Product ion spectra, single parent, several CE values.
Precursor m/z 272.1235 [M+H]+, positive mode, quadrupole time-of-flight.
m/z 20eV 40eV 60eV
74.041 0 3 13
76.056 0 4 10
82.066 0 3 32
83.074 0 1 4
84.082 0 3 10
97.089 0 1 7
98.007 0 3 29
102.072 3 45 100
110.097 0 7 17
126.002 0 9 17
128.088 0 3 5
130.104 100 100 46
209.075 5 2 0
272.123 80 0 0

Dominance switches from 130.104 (C7H13FN+) to 102.072 (C5H9FN+) across the collision energy range.
Q: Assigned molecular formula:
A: C12H18FN3OS
Q: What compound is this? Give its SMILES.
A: Cc1cc(C(=O)NC2CCCN(CCF)C2)ns1
Q: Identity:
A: N-[1-(2-fluoroethyl)piperidin-3-yl]-5-methyl-1,2-thiazole-3-carboxamide
